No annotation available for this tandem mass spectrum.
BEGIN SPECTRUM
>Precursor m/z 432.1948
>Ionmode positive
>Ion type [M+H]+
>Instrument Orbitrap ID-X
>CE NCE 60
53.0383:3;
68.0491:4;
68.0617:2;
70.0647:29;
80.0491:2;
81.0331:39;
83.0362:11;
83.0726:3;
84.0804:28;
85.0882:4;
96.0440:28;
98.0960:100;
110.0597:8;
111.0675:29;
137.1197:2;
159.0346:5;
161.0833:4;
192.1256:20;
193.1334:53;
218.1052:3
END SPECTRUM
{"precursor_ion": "C22H30N3O4S+", "fragments": "193.1334 C11H17N2O+, 111.0675 C6H9NO+, 98.0960 C6H12N+, 81.0331 C5H5O+, 70.0647 C4H8N+", "formula": "C22H29N3O4S", "class": "Ethers", "groups": "amide; tertiary amine; pyridine; piperidine; furan", "smiles": "O=C(C[S+]([O-])Cc1ccco1)NCC=CCOc1cc(CN2CCCCC2)ccn1", "name": "lafutidine"}
